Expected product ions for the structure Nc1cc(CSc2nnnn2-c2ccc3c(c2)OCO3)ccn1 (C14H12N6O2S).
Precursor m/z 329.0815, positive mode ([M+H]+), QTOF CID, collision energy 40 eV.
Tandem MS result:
Product m/z;abundance;Annotation
78.0347;2;C5H4N+
93.0453;4;C5H5N2+
94.0531;54;C5H6N2+
95.0605;25;C5H7N2+
108.0690;4;C6H8N2+
122.0064;3;C6H4NS+
139.0329;100;C6H7N2S+
140.0404;63;C6H8N2S+
